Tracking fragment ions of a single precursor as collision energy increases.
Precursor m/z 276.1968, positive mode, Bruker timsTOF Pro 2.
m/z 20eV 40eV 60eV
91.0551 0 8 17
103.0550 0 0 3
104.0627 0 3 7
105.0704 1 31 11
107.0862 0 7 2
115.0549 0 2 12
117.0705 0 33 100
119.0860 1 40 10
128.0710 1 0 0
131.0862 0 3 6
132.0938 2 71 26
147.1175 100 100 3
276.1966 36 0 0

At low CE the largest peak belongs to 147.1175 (C11H15+); by high CE, 117.0705 (C9H9+) is largest.
Question: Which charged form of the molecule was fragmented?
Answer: [M+H]+
Question: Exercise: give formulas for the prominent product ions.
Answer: 147.1175 C11H15+, 132.0938 C10H12+, 119.0860 C9H11+, 117.0705 C9H9+, 115.0549 C9H7+, 91.0551 C7H7+
Question: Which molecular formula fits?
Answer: C17H25NO2
Question: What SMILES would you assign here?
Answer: CC(C)(C)c1ccc(CN2CCCC(C(=O)O)C2)cc1
